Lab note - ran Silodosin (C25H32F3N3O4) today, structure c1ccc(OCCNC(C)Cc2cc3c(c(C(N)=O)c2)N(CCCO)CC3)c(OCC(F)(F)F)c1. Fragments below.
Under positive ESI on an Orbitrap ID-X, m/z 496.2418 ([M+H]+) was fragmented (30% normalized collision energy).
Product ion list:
- INTENSE (over 30%): 200.1070 [C13H14NO+],244.1330 [C15H18NO2+],261.1596 [C15H21N2O2+]
- MODERATE (5 to 30%): 262.1049 [C12H15F3NO2+]
- FAINT (up to 5%): 172.1121 [C12H14N+],218.1541 [C14H20NO+],226.1227 [C15H16NO+],461.2050 [C25H28F3N2O3+]
